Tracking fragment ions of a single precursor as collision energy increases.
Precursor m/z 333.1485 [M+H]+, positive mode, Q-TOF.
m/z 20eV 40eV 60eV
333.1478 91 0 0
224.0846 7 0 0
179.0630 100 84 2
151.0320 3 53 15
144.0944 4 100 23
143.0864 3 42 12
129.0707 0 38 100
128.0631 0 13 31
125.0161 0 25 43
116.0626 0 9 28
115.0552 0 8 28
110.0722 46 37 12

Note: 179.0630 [C11H12Cl+] is the top peak at low CE, replaced by 129.0707 [C10H9+] once the energy is high.
Question: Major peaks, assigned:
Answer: 179.0630 C11H12Cl+, 151.0320 C9H8Cl+, 144.0944 C11H12+, 143.0864 C11H11+, 129.0707 C10H9+, 128.0631 C10H8+, 125.0161 C7H6Cl+, 116.0626 C9H8+
Question: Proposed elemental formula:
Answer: C17H21ClN4O
Question: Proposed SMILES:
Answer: Cc1nnc(C(C)NC(=O)C2(c3cccc(Cl)c3)CC(C)C2)[nH]1
